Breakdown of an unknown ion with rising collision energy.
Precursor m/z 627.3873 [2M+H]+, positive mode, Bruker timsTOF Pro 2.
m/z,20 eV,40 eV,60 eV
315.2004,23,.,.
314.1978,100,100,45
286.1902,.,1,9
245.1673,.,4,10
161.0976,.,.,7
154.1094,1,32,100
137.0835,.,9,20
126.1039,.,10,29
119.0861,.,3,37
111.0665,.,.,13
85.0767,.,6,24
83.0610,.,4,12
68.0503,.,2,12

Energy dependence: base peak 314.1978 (C17H24N5O+) at low CE -> 154.1094 (C6H12N5+) at high CE.
Question: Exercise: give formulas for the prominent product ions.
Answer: 314.1978 C17H24N5O+, 245.1673 C15H21N2O+, 154.1094 C6H12N5+, 137.0835 C6H9N4+, 119.0861 C9H11+, 111.0665 C4H7N4+, 85.0767 C4H9N2+, 83.0610 C4H7N2+
Question: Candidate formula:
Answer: C17H23N5O
Question: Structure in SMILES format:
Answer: Cc1ccc(CCC(=O)NC2CNCC2n2ccnn2)c(C)c1
